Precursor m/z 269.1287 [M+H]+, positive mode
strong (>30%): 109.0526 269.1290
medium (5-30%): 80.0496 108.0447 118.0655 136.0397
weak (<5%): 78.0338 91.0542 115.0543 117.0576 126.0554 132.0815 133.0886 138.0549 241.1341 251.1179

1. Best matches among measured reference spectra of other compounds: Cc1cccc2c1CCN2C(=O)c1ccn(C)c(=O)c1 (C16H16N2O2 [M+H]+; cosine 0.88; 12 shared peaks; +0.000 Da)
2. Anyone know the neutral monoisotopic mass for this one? 268.1212
3. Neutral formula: C16H16N2O2
4. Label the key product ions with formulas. 136.0397 C7H6NO2+; 132.0815 C9H10N+; 118.0655 C8H8N+; 109.0526 C6H7NO+; 108.0447 C6H6NO+; 80.0496 C5H6N+
5. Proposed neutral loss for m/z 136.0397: C9H11N
6. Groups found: amide, benzene ring, pyridine
7. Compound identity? 1-methyl-4-(2-methyl-2,3-dihydro-1H-indole-1-carbonyl)-1,2-dihydropyridin-2-one
8. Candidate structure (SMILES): C(=O)(c1ccn(C)c(=O)c1)N1c2ccccc2CC1C
9. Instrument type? Bruker timsTOF Pro 2
10. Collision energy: stepped 20/40/60 eV
11. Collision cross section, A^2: 165.9
